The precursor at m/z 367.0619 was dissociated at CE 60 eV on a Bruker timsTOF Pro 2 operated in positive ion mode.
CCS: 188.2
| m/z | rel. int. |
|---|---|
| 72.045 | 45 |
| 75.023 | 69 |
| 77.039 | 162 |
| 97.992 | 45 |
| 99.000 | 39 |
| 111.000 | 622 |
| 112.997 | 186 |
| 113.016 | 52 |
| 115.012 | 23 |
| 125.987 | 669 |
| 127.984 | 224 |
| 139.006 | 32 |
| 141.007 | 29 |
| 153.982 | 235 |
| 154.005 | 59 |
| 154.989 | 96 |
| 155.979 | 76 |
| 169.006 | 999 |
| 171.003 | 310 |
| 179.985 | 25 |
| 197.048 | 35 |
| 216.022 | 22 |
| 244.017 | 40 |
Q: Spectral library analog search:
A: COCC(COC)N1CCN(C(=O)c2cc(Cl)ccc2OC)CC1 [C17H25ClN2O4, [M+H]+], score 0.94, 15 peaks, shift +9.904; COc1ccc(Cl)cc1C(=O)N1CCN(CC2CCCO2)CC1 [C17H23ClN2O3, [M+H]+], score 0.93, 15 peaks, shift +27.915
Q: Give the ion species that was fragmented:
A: [M+H]+
Q: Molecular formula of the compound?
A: C17H16Cl2N2O3
Q: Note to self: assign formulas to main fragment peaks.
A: 169.006 C8H6ClO2+, 111.000 C6H4Cl+, 77.039 C6H5+
Q: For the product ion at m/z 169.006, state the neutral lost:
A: C9H11ClN2O
Q: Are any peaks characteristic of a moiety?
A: 77.039 = phenyl
Q: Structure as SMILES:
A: COc1ccc(Cl)cc1C(=O)Nc1ccc(Cl)c(C(=O)N(C)C)c1
